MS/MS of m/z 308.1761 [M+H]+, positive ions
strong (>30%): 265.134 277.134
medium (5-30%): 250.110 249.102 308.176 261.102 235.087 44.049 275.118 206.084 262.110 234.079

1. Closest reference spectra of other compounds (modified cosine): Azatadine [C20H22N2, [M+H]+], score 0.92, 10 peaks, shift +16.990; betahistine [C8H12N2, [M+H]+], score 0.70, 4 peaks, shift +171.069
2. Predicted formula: C19H21N3O
3. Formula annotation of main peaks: 277.134 C18H17N2O+; 265.134 C17H17N2O+; 261.102 C17H13N2O+; 250.110 C16H14N2O+; 249.102 C16H13N2O+
4. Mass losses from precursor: CH5N (methylamine) to 277.134
5. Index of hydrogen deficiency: 11
6. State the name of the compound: Alcaftadine
7. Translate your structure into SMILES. CN1CCC(=C2c3ccccc3CCn3c(C=O)cnc32)CC1
8. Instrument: Orbitrap ID-X, MSn scans merged into one pseudo-MS2
9. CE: merged NCE 20/30/40/60
